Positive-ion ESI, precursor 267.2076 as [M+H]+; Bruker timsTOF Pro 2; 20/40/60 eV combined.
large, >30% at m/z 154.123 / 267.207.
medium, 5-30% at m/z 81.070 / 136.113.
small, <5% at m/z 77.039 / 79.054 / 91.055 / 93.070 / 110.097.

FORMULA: C15H26N2O2
FRAGMENTS: 154.123 C9H16NO+, 136.113 C9H14N+, 81.070 C6H9+
SMILES: CC(C(=O)NC1CCCC1)N1CC2CCC(O)C2C1
